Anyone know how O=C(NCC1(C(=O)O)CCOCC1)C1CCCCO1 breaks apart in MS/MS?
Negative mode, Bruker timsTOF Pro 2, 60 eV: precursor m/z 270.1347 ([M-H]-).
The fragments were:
72.0100[69] 81.0336[25] 83.0512[149] 110.0614[88] 128.0712[1000]
Ion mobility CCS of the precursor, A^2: 166.1
